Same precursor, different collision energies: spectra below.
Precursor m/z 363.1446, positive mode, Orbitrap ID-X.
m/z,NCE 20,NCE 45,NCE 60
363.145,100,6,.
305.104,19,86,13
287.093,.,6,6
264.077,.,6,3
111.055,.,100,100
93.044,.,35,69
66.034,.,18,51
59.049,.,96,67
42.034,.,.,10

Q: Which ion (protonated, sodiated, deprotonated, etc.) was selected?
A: [M]+
Q: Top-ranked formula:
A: C20H19N4O3+
Q: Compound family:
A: Benzenoids > Naphthalenes
Q: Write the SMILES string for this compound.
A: COCCn1c2c([n+](Cc3cnccn3)c1C)C(=O)c1ccccc1C2=O
Q: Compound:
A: Sepantronium
